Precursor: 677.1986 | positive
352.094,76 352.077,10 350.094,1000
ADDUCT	[2M+Na]+
FORMULA	C17H17N3O2S
PRECURSOR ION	C34H34N6NaO4S2+
FRAGMENTS	350.094 C17H17N3NaO2S+
INSTRUMENT	Bruker timsTOF Pro 2
COLLISION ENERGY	40 eV
CCS	256.2
